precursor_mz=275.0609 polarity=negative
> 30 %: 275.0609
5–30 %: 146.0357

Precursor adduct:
[M-H]-
Chemical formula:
C12H12N4O2S
What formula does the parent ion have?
C12H11N4O2S-
Structure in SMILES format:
O=C(Nc1nnc(C2CCOC2)s1)c1cccnc1
MS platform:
Orbitrap ID-X
Which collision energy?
20% (normalized)
